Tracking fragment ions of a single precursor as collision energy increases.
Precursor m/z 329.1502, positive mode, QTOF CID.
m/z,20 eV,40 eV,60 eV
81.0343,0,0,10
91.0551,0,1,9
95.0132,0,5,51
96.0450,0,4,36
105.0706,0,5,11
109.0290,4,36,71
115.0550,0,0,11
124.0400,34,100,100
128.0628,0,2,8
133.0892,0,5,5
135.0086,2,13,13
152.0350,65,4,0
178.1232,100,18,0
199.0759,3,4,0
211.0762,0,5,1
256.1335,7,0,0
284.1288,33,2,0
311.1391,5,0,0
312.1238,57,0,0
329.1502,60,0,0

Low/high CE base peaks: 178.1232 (C11H16NO+) / 124.0400 (C6H6NO2+).
Adduct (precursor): [M+H]+. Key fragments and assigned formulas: 312.1238 C18H18NO4+, 284.1288 C17H18NO3+, 178.1232 C11H16NO+, 152.0350 C7H6NO3+, 135.0086 C7H3O3+, 124.0400 C6H6NO2+, 115.0550 C9H7+, 109.0290 C6H5O2+. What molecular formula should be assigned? C18H20N2O4. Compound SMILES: Cc1ccccc1C1CN(C(=O)c2ccoc2CC(N)=O)CCO1.
